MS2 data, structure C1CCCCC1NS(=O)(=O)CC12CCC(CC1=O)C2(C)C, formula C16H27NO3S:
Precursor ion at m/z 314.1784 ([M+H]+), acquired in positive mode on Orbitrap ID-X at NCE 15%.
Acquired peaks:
| m/z | rel. int. | ion |
|---|---|---|
| 215.0737 | 100 | C10H15O3S+ |
| 314.1780 | 22 | C16H28NO3S+ |
| 151.1115 | 17 | C10H15O+ |
| 100.1118 | 17 | C6H14N+ |
| 232.1003 | 6 | C10H18NO3S+ |
| 123.1166 | 3 | C9H15+ |
| 107.0853 | 2 | C8H11+ |
| 109.1011 | 2 | C8H13+ |
